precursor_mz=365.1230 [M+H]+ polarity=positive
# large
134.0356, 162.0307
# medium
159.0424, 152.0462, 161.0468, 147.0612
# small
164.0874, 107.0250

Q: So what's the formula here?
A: C17H15F3N4O2
Q: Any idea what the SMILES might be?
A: c1ccc(C(F)(F)F)c(CC(C)NC(=O)c2ccc3[nH]c(=O)[nH]c3n2)c1
Q: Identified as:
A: 2-oxo-N-{1-[2-(trifluoromethyl)phenyl]propan-2-yl}-1H,2H,3H-imidazo[4,5-b]pyridine-5-carboxamide
Q: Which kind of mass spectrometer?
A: Bruker timsTOF Pro 2
Q: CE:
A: 40 eV
Q: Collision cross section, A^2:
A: 179.8
